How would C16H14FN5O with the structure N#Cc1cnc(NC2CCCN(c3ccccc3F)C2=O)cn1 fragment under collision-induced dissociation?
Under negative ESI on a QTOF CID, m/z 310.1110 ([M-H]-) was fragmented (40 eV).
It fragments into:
major [> 30 %] | 110.0415 [C6H5FN-],119.0361 [C5H3N4-],132.0558 [C7H6N3-],171.0674 [C9H7N4-]
moderate [5–30 %] | 132.0199 [C6H2N3O-],143.0365 [C7H3N4-],144.0566 [C8H6N3-],158.0234 [C7H2N4O-],158.0602 [C10H8NO-],159.0673 [C8H7N4-],262.0736 [C14H8N5O-]
CCS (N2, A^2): 174.3
